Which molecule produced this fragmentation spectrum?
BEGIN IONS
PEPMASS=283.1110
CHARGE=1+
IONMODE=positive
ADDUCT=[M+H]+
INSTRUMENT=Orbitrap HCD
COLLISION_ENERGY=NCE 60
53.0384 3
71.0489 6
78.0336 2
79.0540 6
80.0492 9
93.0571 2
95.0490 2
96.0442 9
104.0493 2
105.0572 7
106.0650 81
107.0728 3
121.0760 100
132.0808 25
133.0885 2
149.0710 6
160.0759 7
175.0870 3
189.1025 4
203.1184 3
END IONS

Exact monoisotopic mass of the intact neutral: 282.1038. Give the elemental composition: C13H18N2O3S. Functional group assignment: amide; pyridine. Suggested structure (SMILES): CC(NC(=O)C1(S(C)(=O)=O)CCC1)c1cccnc1.
